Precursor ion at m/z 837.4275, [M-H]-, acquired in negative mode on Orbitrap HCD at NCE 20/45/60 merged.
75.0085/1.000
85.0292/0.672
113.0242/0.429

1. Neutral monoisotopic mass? 838.4351
2. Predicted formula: C43H66O16
3. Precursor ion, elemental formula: C43H65O16-
4. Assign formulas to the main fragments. 113.0242 C5H5O3-, 85.0292 C4H5O2-, 75.0085 C2H3O3-
5. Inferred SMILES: COC(=O)C1(C)CCC2(C(=O)OC3OC(CO)C(O)C(O)C3O)CCC3(C)C(=CCC4C5(C)CCC(OC6OC(C(=O)O)C(O)C(O)C6O)C(C)(C)C5CCC43C)C2C1
6. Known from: Talinum fruticosum, Chenopodium quinoa
